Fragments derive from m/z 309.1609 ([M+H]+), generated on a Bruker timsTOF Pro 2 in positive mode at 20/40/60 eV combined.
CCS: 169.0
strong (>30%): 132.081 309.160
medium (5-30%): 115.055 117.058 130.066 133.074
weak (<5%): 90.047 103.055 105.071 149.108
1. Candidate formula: C19H20N2O2
2. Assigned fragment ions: 149.108 C9H13N2+; 132.081 C9H10N+; 130.066 C9H8N+; 117.058 C8H7N+; 115.055 C9H7+; 105.071 C8H9+
3. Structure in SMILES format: C1Cc2cccc(O)c2C1C(=O)NC1CCc2ncccc2C1
